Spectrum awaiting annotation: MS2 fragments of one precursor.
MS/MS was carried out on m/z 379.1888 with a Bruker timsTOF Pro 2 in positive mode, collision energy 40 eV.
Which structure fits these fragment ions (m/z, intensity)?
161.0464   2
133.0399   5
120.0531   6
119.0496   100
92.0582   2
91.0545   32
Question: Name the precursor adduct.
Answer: [M+H]+
Question: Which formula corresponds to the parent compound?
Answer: C20H22N6O2
Question: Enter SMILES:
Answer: Cc1cccc(C(=O)N2CCCN(C(=O)c3cnc4c(c3)nnn4C)CC2)c1
Question: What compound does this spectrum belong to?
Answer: 1-{3-methyl-3H-[1,2,3]triazolo[4,5-b]pyridine-6-carbonyl}-4-(3-methylbenzoyl)-1,4-diazepane
